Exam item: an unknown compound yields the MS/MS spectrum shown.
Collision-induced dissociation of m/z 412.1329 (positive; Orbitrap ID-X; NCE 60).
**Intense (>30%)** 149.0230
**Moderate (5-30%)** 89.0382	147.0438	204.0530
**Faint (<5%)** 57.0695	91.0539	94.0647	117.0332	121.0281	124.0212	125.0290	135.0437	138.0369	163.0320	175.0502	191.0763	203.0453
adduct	[M+H]+
formula	C21H21N3O4S
name	N-[4-({[5-(2H-1,3-BENZODIOXOL-5-YL)-1,3,4-OXADIAZOL-2-YL]METHYL}SULFANYL)PHENYL]PENTANAMIDE
smiles	CCCCC(=O)Nc1ccc(SCc2nnc(-c3ccc4c(c3)OCO4)o2)cc1
